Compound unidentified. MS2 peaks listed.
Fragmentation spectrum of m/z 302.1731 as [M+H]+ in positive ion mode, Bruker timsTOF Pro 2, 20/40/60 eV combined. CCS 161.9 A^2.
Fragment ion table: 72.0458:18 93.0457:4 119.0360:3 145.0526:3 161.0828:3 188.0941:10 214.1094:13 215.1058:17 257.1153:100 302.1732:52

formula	C14H19N7O
name	N,N-dimethyl-4-[6-(1H-pyrazol-1-yl)pyrazin-2-yl]piperazine-1-carboxamide
smiles	CN(C)C(=O)N1CCN(c2cncc(-n3cccn3)n2)CC1
